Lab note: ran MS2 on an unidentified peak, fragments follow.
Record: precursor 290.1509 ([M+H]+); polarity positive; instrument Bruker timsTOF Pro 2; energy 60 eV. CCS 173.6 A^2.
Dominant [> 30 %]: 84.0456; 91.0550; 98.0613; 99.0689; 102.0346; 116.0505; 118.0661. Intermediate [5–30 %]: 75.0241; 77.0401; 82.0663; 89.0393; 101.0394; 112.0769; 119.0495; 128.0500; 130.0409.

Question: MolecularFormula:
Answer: C15H19N3O3
Question: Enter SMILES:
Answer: CC1OCCN(CCOc2cccc(C#N)c2)C1C(N)=O
